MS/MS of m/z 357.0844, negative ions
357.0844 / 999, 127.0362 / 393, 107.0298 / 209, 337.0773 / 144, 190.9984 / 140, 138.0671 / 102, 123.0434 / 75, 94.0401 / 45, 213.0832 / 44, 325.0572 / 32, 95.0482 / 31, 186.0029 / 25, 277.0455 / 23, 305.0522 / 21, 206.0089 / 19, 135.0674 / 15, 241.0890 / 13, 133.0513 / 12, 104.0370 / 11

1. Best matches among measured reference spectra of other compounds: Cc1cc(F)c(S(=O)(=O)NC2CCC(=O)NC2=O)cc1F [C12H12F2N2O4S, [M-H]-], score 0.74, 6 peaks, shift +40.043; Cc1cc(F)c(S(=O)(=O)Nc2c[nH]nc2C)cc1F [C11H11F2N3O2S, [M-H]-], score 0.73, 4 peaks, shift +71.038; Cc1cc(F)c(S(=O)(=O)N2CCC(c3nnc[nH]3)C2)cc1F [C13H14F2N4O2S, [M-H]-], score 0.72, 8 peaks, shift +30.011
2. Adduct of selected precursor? [M-H]-
3. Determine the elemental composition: C14H16F2N4O3S
4. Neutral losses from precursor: FH (hydrogen fluoride) to 337.0773
5. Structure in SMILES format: COC1CN(S(=O)(=O)c2cc(C)c(F)cc2F)CC1c1c[nH]nn1
6. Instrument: Bruker timsTOF Pro 2
7. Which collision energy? stepped 20/40/60 eV
8. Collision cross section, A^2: 173.1
